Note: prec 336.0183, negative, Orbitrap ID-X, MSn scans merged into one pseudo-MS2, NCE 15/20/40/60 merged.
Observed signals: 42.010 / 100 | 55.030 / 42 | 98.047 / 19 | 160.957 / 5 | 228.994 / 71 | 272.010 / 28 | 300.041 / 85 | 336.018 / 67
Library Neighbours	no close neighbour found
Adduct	[M+Cl]-
Formula	C11H13Cl2N5O
Neutral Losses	ClH (hydrogen chloride) to 300.041
Smiles	CCOc1c(Cl)cc(Cl)cc1CNc1nnnn1C
